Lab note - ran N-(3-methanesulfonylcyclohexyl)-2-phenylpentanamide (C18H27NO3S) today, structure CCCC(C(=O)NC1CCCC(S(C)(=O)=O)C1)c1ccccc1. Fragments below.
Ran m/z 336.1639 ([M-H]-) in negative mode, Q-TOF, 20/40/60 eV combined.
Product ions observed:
- >30%: 336.163 [C18H26NO3S-] 133.102 [C10H13-] 78.986 [CH3O2S-]
- 5-30%: 63.964 [O2S-]
- <5%: 202.055 [C8H12NO3S-] 258.026
CCS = 180.4
